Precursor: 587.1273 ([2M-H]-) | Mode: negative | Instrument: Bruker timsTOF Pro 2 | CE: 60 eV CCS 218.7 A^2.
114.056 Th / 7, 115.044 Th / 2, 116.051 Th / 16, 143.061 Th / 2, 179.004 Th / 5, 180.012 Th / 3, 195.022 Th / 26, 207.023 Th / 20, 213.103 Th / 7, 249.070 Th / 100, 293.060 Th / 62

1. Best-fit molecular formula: C13H14N2O4S
2. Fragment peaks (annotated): 293.060 C13H13N2O4S-, 207.023 C9H7N2O2S-, 195.022 C8H7N2O2S-
3. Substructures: carboxylic acid; sulfonamide; benzene ring; indole; pyrrolidine
4. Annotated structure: C1C(C(=O)O)CCN1S(=O)(=O)c1c[nH]c2ccccc12
